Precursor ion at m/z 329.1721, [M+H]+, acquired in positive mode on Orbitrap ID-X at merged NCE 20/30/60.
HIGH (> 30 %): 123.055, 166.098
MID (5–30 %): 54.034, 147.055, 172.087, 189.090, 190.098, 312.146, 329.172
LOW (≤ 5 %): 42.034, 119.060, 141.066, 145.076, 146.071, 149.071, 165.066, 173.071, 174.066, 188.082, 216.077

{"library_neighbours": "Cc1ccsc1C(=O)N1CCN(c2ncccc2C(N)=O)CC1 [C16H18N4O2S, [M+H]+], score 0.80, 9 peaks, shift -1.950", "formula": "C16H20N6O2", "fragments": "312.146 C16H18N5O2+, 166.098 C8H12N3O+, 123.055 C6H7N2O+", "smiles": "Cc1cc(C(=O)N2CCN(c3ncccc3C(N)=O)CC2)n(C)n1"}
